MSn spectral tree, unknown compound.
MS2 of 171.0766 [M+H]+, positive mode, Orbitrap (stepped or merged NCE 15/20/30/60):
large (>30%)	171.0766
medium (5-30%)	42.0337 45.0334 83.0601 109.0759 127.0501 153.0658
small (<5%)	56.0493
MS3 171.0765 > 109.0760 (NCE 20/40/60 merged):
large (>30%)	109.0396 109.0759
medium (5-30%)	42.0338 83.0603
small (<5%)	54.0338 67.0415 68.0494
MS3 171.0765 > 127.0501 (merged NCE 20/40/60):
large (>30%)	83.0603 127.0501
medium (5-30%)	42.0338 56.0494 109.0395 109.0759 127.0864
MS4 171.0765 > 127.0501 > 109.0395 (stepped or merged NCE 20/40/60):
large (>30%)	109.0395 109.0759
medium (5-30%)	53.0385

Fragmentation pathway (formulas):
C7H11N2O3+ -(CH2O3)-> C6H9N2+
C7H11N2O3+ -(C2H4O)-> C5H7N2O2+ -(H2O)-> C5H5N2O+
Q: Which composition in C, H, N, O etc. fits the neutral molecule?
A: C7H10N2O3
Q: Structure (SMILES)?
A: OC(=O)c1cn(CCO)nc1C
